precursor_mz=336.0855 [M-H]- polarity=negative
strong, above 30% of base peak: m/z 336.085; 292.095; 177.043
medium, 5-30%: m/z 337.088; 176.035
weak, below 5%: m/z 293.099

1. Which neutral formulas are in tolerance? C17H14F3NO3 (+0.6 ppm), C9H17Cl2N9O (-1.6 ppm), C13H13F2N7S (+1.9 ppm), C14H16ClN5O3 (-4.1 ppm); 82 CHNOPSFCl formulas within 10 ppm
2. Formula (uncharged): C17H14F3NO3
3. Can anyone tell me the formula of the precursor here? C17H13F3NO3-
4. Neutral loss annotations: CO2 (carbon dioxide) to 292.095
5. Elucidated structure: O=C(OCc1cccc(C(F)(F)F)c1)c1cc2c([nH]c1=O)CCC2
6. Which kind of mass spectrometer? Bruker timsTOF Pro 2
7. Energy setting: 20 eV
8. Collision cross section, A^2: 174.9
